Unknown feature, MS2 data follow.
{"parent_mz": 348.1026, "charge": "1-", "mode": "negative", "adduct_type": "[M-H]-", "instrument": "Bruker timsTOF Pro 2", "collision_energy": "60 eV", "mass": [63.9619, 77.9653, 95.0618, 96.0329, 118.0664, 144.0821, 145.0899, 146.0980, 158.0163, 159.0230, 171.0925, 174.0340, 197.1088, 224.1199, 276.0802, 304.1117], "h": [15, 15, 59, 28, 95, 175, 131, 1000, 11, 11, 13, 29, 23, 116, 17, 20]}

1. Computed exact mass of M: 349.1096
2. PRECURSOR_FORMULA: C16H18N3O4S-
3. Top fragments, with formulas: 146.0980 C10H12N-; 145.0899 C10H11N-; 144.0821 C10H10N-; 118.0664 C8H8N-; 95.0618 C5H7N2-
4. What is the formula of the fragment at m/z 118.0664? C8H8N-
5. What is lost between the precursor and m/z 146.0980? C6H6N2O4S
6. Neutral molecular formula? C16H19N3O4S
7. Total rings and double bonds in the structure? 9
8. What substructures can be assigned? carboxylic acid, aniline nitrogen, sulfonamide, benzene ring, pyrazole
9. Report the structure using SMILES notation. Cc1cnn(C)c1S(=O)(=O)Nc1cc2c(cc1C(=O)O)CCCC2
